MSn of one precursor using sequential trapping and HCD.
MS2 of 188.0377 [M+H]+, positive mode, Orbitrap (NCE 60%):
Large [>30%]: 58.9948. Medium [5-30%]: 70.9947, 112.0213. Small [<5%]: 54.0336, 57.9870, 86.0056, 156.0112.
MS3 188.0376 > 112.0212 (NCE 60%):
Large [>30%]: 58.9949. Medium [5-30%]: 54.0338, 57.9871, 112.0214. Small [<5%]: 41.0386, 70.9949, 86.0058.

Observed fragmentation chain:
C7H10NO3S+ -(C2H4O3)-> C5H6NS+
Formula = C7H9NO3S
Smiles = COC(C)c1ncc(C(=O)O)s1
Name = 2-(1-methoxyethyl)-1,3-thiazole-5-carboxylic acid
